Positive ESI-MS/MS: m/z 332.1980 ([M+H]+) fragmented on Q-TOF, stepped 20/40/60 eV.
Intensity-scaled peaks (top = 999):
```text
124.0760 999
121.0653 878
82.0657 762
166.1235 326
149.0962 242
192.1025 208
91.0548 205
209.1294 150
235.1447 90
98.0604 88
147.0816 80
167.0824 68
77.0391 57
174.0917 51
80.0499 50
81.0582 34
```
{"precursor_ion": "C18H26N3O3+", "formula": "C18H25N3O3", "rdbe": "8", "groups": "methoxy, urea, benzene ring", "smiles": "COc1cccc(CCCNC(=O)NC(C)c2c(C)noc2C)c1"}
